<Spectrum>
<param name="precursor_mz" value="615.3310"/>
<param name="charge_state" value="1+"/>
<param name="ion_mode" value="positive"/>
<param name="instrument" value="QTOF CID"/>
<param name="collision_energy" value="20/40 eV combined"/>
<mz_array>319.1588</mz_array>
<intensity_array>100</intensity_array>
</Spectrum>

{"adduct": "[2M+Na]+", "formula": "C16H22F2N2O", "fragments": "319.1588 C16H22F2N2NaO+"}
